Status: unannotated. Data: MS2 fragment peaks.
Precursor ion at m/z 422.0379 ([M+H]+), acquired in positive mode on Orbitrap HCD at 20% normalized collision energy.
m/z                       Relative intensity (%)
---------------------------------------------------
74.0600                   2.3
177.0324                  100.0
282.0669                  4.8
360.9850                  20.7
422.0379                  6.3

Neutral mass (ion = [M+H]+): 422.0379 - 1.0073 = 421.0306 Da.
Allowing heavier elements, C17H16BrF4NO2 fits at +1.4 ppm (RDBE 8).
Fragment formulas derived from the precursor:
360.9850 C15H10BrF4O+, loss of C2H7NO
282.0669 C15H10F4O+, loss of C2H7BrNO
177.0324 C8H5F4+, loss of C9H12BrNO2
Answer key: USP25/28 inhibitor AZ1 (C17H16BrF4NO2); SMILES OCCNCc1cc(Br)ccc1OCc1ccc(F)c(C(F)(F)F)c1
